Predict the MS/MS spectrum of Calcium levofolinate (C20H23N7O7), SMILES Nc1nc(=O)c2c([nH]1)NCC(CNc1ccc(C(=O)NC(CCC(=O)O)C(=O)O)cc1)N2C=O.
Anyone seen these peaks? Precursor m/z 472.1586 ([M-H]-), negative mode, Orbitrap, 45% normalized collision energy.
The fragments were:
Product m/z  RA
128.0345  90
146.0450  16
164.0569  10
228.1242  30
271.1301  29
272.1143  50
313.1775  14
315.1200  100
339.1546  11
357.1669  35
400.1734  12
